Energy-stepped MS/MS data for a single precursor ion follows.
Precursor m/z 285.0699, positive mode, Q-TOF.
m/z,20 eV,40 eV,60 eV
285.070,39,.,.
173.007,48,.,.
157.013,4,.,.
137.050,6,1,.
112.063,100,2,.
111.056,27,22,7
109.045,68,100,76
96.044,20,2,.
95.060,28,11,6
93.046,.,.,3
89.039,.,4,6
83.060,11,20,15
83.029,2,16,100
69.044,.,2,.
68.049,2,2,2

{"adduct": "[M+H]+", "fragments": "173.007 C7H6FO2S+, 112.063 C5H8N2O+, 111.056 C5H7N2O+, 109.045 C7H6F+, 96.044 C5H6NO+, 95.060 C5H7N2+, 83.060 C4H7N2+", "formula": "C12H13FN2O3S", "smiles": "Cc1cc(F)cc(S(=O)(=O)NCCc2cnoc2)c1"}
